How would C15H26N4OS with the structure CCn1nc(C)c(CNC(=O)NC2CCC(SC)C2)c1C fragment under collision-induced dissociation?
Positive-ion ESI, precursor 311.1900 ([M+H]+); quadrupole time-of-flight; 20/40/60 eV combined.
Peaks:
68.050=4%
97.077=8%
109.077=52%
125.108=72%
137.108=100%
152.083=2%
180.114=25%
311.191=18%
CCS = 183.6
